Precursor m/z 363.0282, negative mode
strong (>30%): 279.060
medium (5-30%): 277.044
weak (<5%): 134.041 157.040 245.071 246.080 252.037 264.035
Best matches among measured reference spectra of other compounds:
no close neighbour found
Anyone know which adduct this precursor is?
[M-H]-
Formulas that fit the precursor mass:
C10H13ClN6O5S (-0.5 ppm), C16H13FN2O3S2 (+0.9 ppm), C19H9F5S (+2.6 ppm), C11H8N8O5S (+4.5 ppm); 172 CHNOPSFCl formulas within 10 ppm
Best-fit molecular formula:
C16H13FN2O3S2
MS2 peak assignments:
279.060 C16H11N2OS-, 277.044 C16H9N2OS-
Which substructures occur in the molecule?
sulfone; benzene ring; thiophene; pyrimidine; aryl fluoride
Can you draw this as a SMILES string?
O=c1[nH]c(Cc2ccccc2F)nc2sc3c(c12)CCS(=O)(=O)C3
Which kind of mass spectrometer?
Bruker timsTOF Pro 2
Collision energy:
40 eV
Collision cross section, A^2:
251.4
